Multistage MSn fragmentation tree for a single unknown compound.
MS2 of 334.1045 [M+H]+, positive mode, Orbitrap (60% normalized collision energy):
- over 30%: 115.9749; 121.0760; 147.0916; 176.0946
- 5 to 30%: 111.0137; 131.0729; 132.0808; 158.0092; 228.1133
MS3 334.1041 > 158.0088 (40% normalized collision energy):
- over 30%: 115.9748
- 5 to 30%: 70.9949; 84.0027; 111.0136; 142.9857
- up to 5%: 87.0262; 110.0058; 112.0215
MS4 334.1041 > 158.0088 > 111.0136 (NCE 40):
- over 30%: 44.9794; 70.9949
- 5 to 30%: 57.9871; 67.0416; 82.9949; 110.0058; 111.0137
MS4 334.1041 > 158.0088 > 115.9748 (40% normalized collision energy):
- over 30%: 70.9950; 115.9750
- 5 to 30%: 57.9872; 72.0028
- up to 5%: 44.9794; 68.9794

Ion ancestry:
C16H20N3OS2+ -(C10H12N2O)-> C6H8NS2+ -(CH3S)-> C5H5NS+
C16H20N3OS2+ -(C10H12N2O)-> C6H8NS2+ -(C2H4N)-> C4H4S2+
Formula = C16H19N3OS2
Smiles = CSCc1cnc(CNc2ccc3c(c2)CCCC(=O)N3)s1
